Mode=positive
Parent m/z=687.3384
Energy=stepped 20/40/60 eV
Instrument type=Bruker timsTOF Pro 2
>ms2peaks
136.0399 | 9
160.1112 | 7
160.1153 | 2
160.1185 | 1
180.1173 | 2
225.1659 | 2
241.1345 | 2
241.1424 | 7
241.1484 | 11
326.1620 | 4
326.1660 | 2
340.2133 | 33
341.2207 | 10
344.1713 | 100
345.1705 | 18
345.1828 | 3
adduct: [2M+H]+
neutral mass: 343.1644
formula: C17H21N5O3
fragments: 344.1713 C17H22N5O3+, 326.1620 C17H20N5O2+, 136.0399 C7H6NO2+
smiles: COc1cccnc1C(=O)N1CCC(c2cc(O)nc(N(C)C)n2)C1
